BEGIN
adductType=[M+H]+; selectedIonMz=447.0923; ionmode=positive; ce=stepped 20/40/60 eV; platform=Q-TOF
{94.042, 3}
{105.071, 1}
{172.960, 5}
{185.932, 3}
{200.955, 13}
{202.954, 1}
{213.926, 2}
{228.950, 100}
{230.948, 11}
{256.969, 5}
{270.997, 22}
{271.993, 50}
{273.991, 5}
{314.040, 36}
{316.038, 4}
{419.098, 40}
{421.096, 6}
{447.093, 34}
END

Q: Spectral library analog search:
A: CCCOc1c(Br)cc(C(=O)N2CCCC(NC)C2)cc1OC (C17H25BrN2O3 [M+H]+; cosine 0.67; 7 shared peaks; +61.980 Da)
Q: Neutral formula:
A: C21H23BrN2O4
Q: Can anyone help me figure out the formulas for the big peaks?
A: 419.098 C20H24BrN2O3+; 314.040 C13H17BrNO3+; 271.993 C10H11BrNO3+; 270.997 C11H12BrO3+; 228.950 C8H6BrO3+; 200.955 C7H6BrO2+; 172.960 C6H6BrO+
Q: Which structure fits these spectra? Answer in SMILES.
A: CCCOc1c(Br)cc(C(=O)N2CCNC(=O)C2c2ccccc2)cc1OC
Q: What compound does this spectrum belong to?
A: 4-(3-bromo-5-methoxy-4-propoxybenzoyl)-3-phenylpiperazin-2-one
